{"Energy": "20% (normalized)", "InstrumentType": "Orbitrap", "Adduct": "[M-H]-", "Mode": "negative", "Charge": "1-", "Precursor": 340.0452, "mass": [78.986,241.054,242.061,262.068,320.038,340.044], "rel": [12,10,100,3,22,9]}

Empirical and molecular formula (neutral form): C15H13F2NO4S
Assign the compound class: Diphenylethers
Tentative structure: CC(=O)c1ccc(NS(C)(=O)=O)c(Oc2ccc(F)cc2F)c1
